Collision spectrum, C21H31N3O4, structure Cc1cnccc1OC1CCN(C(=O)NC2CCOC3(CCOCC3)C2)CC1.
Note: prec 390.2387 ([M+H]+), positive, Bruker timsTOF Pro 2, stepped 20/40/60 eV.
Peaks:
84.082 386 C5H10N+
110.061 999 C6H8NO+
127.088 108 C6H11N2O+
281.187 479 C15H25N2O3+
390.240 388 C21H32N3O4+
CCS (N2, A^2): 207.0
